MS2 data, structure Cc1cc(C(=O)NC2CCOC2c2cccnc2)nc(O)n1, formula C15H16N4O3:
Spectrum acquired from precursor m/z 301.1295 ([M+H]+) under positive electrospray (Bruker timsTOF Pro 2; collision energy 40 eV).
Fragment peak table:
strong (>30%): 92.050 [C6H6N+] 109.040 [C5H5N2O+] 120.081 [C8H10N+] 130.066 [C9H8N+] 148.077 [C9H10NO+] 161.072 [C9H9N2O+] 173.072 [C10H9N2O+] 191.082 [C10H11N2O2+]
medium (5-30%): 93.058 [C6H7N+] 106.029 [C6H4NO+] 111.056 [C5H7N2O+] 118.066 [C8H8N+] 120.045 [C7H6NO+] 137.035 [C6H5N2O2+] 147.092 [C9H11N2+] 156.045 [C10H6NO+] 178.063 [C8H8N3O2+] 191.070 202.098
Ion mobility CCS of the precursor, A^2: 174.8
